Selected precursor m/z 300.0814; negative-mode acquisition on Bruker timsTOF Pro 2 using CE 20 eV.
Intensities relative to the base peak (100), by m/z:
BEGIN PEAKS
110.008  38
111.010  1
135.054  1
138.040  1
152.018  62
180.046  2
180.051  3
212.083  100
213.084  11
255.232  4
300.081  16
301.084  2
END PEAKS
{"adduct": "[M-H]-", "neutral_mass": "301.0885", "formula": "C15H15N3O2S", "smiles": "c1ccc(SC(C)C(=O)Nc2ccc(C(N)=O)cc2)nc1", "name": "4-[2-(pyridin-2-ylsulfanyl)propanamido]benzamide"}
